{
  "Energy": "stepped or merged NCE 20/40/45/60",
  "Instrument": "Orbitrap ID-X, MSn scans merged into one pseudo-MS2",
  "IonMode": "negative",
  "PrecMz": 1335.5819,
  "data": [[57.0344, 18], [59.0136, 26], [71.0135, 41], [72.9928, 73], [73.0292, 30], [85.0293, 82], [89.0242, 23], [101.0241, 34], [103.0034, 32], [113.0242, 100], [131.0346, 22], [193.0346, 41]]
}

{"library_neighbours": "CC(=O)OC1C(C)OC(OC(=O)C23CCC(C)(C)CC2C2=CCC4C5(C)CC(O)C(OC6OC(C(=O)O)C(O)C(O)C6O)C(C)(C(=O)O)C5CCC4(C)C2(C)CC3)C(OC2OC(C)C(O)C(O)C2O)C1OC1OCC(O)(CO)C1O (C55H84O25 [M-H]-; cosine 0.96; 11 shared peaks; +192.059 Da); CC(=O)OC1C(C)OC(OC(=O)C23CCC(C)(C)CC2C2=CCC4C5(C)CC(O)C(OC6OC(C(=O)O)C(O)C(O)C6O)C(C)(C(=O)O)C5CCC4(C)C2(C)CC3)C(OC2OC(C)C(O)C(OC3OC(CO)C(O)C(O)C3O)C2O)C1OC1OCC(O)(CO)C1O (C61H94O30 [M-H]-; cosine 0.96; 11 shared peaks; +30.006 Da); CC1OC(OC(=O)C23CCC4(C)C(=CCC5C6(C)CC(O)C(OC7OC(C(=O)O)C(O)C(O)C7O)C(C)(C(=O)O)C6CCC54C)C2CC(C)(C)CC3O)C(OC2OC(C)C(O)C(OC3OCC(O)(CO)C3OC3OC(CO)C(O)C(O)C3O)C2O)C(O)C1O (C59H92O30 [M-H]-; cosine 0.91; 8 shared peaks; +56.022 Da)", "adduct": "[M-H]-", "neutral_mass": "1336.5936", "formula": "C62H96O31", "fragments": "193.0346 C6H9O7-; 113.0242 C5H5O3-; 103.0034 C3H3O4-; 101.0241 C4H5O3-; 85.0293 C4H5O2-; 73.0292 C3H5O2-; 72.9928 C2HO3-; 71.0135 C3H3O2-", "groups": "carboxylic acid; ester; alcohol; glycoside", "smiles": "C1CC2C(C)(CC(O)C(OC3OC(C(=O)O)C(O)C(O)C3O)C2(C)C(=O)O)C2CC=C3C4CC(C)(C)CCC4(C(=O)OC4OC(C)C(OC(C)=O)C(OC5OC(CO)C(O)C(O)C5O)C4OC4OC(C)C(O)C(OC5OC(CO)C(O)C(O)C5O)C4O)CCC3(C)C12C", "name": "Herniariasaponin 3", "reported_from": "Herniaria glabra"}
